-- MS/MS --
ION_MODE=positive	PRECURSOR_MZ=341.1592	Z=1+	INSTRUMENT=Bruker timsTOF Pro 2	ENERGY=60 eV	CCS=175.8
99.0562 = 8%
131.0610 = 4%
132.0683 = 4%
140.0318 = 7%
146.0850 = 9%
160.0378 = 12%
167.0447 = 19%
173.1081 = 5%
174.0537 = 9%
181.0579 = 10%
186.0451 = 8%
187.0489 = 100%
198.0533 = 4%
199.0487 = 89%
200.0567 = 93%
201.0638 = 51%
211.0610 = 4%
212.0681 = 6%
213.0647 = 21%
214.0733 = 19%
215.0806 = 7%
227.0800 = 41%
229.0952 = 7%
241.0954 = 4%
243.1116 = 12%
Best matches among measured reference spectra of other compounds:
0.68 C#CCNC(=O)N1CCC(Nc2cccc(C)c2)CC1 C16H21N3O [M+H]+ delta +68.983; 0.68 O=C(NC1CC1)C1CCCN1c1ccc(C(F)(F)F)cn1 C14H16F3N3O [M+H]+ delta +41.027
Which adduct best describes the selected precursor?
[M+H]+
If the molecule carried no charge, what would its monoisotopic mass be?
340.1511
Molecular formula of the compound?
C16H19F3N4O
In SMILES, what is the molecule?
CCc1nnc(CNc2cc(C(F)(F)F)ccc2N2CCCC2)o1
